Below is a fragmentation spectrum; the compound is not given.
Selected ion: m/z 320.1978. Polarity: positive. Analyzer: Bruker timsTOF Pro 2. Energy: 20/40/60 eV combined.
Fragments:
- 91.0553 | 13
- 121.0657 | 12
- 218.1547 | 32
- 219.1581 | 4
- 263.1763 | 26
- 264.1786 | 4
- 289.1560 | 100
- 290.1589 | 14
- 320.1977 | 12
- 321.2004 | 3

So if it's [M+H]+, the molecule itself is 320.1978 - 1.0073 = 319.1905 Da.
Entry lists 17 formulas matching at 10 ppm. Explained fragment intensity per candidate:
C10H25N9OS +0.8 ppm, 66%
C17H25N3O3 +2.9 ppm, 84%
C12H26ClN7O +5.6 ppm, 82%
Formula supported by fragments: C17H25N3O3, +2.9 ppm, RDBE 7.
Product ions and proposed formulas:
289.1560 C16H21N2O3+, loss of methylamine (CH5N)
263.1763 C15H23N2O2+, loss of C2H3NO
218.1547 C14H20NO+, loss of C3H6N2O2
121.0657 C8H9O+, loss of C9H17N3O2
91.0553 C7H7+, loss of C10H19N3O3; benzyl/tropylium
Note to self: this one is CNC(=O)NC(=O)CN1CCCC(Cc2ccccc2OC)C1, C17H25N3O3.
